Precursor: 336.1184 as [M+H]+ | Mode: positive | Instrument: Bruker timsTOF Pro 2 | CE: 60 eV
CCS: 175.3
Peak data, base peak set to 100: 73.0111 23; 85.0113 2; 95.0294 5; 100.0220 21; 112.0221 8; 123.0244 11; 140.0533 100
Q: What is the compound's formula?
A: C16H18FN3O2S
Q: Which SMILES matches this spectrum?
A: Cc1cnc(C(C)(C)NC(=O)CNC(=O)c2cccc(F)c2)s1
